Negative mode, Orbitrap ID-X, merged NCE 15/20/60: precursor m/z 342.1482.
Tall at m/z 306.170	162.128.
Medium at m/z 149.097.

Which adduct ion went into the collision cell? [M+Cl]-. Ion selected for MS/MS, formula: C17H25ClNO4-. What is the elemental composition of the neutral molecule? C17H25NO4. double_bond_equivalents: 6. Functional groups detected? carboxylic acid, amide, benzene ring. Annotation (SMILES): CC(Oc1cccc(C(C)(C)C)c1)C(=O)N(C)CCC(=O)O.
